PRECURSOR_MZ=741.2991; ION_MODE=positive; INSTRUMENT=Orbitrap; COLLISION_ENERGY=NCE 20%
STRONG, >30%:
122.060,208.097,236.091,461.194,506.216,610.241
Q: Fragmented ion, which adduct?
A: [M+H]+
Q: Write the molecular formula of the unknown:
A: C37H48N4O8S2
Q: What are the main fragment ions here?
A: 610.241 C32H40N3O5S2+; 236.091 C12H14NO4+; 208.097 C11H14NO3+; 122.060 C7H8NO+
Q: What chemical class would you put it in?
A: Amino acids, peptides, and analogues
Q: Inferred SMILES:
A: CCCCC1(CCCC)CN(c2ccccc2)c2cc(SC)c(OCC(=O)NC(C(=O)NC(CC)C(=O)O)c3ccc(O)cc3)cc2S(=O)(=O)N1
Q: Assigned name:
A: Odevixibat
